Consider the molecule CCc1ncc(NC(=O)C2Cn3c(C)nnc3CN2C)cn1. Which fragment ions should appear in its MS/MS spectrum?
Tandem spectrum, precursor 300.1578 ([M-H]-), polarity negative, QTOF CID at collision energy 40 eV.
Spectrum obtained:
[95.0480=100,137.0830=56,122.0718=49,123.0674=30,96.0556=27,151.0986=23,107.0357=15,107.0478=9,125.0823=8,205.1090=7,176.0827=6]
